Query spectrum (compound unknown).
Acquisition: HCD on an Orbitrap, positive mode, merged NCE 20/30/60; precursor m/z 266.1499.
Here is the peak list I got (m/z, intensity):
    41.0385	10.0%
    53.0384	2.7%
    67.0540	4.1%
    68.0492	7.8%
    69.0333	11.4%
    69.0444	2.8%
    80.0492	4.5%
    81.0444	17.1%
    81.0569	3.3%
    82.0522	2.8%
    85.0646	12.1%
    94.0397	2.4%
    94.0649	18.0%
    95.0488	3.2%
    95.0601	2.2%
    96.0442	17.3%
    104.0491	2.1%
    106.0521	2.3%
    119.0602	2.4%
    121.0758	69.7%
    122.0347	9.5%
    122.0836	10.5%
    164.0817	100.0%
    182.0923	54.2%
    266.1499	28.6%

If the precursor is [M+H]+, then M = 266.1499 - 1.0073 = 265.1426 Da.
Exam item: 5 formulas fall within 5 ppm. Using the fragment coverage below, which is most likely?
C13H19N3O3 -0.1 ppm, 100%
C11H21F2N3S +0.7 ppm, 23%
C8H20ClN7O +3.2 ppm, 30%
C7H20N7O2P +3.8 ppm, 76%
The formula C13H19N3O3 best accounts for the observed fragments, at -0.1 ppm and RDBE 6.
MS2 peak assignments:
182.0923 C8H12N3O2+, loss of C5H8O
164.0817 C8H10N3O+, loss of C5H10O2
121.0758 C7H9N2+, loss of C6H11NO3
96.0442 C5H6NO+, loss of C8H14N2O2
94.0649 C6H8N+, loss of C7H12N2O3
85.0646 C5H9O+, loss of C8H11N3O2
81.0444 C4H5N2+, loss of C9H15NO3
Parts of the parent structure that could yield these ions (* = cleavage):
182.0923 *ONC(=O)C1CCCn2nccc21
164.0817 *NC(=O)C1CCCn2nccc21
121.0758 *C1CCCn2nccc21
85.0646 *C1CCCCO1
The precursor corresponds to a C13H19N3O3 species with structure O=C(NOC1CCCCO1)C1CCCn2nccc21.
Stereochemistry: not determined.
